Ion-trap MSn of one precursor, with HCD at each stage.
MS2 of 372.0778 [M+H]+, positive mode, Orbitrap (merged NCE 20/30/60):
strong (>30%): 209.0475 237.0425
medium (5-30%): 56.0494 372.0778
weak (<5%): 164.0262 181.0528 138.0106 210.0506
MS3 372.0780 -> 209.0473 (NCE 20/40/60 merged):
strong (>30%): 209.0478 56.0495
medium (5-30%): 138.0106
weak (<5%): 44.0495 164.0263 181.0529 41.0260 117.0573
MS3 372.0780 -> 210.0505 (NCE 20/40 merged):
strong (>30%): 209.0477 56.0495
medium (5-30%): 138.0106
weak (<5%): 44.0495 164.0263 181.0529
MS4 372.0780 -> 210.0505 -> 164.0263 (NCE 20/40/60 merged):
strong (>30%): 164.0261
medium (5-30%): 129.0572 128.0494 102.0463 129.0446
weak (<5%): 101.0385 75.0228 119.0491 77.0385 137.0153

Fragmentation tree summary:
C15H19ClN3O4S+ -(C5H9NO3S)-> C10H10ClN2O+
1. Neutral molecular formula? C15H18ClN3O4S
2. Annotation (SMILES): O=C(CN1CCN(c2cccc(Cl)c2)C1=O)NC1CCS(=O)(=O)C1
